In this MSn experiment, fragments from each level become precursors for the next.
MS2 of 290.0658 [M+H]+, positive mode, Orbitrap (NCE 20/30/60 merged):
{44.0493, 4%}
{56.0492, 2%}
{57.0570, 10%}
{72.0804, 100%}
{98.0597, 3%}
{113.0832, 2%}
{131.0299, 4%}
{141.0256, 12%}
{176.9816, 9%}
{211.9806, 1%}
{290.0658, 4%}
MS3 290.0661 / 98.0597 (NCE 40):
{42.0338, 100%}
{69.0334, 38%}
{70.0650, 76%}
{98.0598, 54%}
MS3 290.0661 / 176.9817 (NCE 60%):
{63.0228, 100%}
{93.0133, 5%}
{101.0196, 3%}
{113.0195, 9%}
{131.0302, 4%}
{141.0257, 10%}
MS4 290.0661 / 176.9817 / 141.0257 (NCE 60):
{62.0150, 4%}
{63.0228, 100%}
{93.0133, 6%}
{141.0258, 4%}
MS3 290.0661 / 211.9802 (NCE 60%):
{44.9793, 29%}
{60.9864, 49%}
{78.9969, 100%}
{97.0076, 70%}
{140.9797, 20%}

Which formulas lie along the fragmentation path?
C12H14F2NO3S+, minus C7H6F2O2S gives C5H8NO+
C12H14F2NO3S+, minus C6H11NO gives C6H3F2O2S+
FORMULA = C12H13F2NO3S
SMILES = C1CC1N(C)C(=O)CS(=O)(=O)c1cc(F)ccc1F
